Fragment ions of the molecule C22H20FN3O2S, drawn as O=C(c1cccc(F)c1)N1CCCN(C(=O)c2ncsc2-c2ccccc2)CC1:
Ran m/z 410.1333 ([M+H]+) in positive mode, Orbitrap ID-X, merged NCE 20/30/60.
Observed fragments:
| m/z | rel. int. |
|---|---|
| 206.0271 | 100 |
| 410.1334 | 27 |
| 123.0240 | 18 |
| 133.0107 | 16 |
| 160.0216 | 12 |
| 188.0166 | 12 |
| 151.0213 | 8 |
| 161.0055 | 6 |
| 113.0397 | 4 |
| 123.0350 | 3 |
| 89.0386 | 2 |
